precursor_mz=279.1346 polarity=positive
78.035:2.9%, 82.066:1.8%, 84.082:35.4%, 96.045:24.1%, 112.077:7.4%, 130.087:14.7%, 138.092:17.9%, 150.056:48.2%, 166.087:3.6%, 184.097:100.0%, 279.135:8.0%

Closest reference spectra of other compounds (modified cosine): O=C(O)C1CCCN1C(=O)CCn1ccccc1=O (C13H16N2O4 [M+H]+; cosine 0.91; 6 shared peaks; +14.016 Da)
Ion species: [M+H]+
Which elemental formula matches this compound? C14H18N2O4
Peak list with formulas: 184.097 C9H14NO3+; 166.087 C9H12NO2+; 150.056 C8H8NO2+; 138.092 C8H12NO+; 130.087 C6H12NO2+; 112.077 C6H10NO+; 96.045 C5H6NO+; 84.082 C5H10N+
What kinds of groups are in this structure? carboxylic acid; amide; pyridine; pyrrolidine
Candidate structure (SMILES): CC1(C(=O)O)CCN(C(=O)CCn2ccccc2=O)C1
Which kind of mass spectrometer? Bruker timsTOF Pro 2
Collision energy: stepped 20/40/60 eV
Collision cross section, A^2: 162.0
